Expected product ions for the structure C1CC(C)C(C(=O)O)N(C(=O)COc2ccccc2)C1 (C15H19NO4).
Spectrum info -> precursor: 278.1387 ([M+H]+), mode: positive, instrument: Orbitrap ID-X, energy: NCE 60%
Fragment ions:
77.0382:22 79.0539:59 95.0488:100 96.0804:12 98.0961:44 107.0488:54 128.1066:10
